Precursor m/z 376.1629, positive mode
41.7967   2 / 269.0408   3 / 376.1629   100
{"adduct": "[M+H]+", "candidate_formulas": "C14H22FN5O6 (+0.6 ppm), C20H20F3N3O (-0.6 ppm), C16H22N7O2P (-4.4 ppm); 39 CHNOPSFCl formulas within 5 ppm", "formula": "C20H20F3N3O", "smiles": "O=C(Cc1cccc(C(F)(F)F)c1)N1CCC2CN(c3ccccn3)CC21", "name": "1-[5-(pyridin-2-yl)-octahydropyrrolo[3,4-b]pyrrol-1-yl]-2-[3-(trifluoromethyl)phenyl]ethan-1-one", "instrument": "Orbitrap ID-X", "collision_energy": "NCE 20%"}
